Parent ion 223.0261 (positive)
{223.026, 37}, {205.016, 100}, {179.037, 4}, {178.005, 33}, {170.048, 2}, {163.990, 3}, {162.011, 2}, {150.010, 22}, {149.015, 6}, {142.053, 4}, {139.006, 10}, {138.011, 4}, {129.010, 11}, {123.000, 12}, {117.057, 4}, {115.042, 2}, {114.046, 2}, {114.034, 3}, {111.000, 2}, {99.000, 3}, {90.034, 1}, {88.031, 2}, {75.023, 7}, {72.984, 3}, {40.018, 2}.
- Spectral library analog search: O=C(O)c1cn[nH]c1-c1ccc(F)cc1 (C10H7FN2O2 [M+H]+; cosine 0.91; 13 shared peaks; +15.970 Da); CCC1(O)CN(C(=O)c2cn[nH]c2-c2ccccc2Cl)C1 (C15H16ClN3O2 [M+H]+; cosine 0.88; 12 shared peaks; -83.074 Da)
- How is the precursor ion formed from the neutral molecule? [M+H]+
- Identify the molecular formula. C10H7ClN2O2
- Fragment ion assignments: 205.016 C10H6ClN2O+, 179.037 C9H8ClN2+, 75.023 C6H3+
- Which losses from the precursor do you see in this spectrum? H2O (water) to 205.016, CO2 (carbon dioxide) to 179.037
- Detected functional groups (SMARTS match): carboxylic acid; benzene ring; pyrazole; aryl chloride
- Predicted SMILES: O=C(O)c1cn[nH]c1-c1ccc(Cl)cc1
- MS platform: Orbitrap ID-X, MSn scans merged into one pseudo-MS2
- CE: NCE 20/30/40/60 merged
